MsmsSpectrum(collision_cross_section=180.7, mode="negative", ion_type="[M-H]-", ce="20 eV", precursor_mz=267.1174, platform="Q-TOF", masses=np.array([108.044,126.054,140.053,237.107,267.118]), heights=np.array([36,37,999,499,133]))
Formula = C13H20N2O2S
Neutral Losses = CH2O (formaldehyde) to 237.107
Smiles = CC(C)(C)c1ncc(C(=O)NC2(CCO)CC2)s1
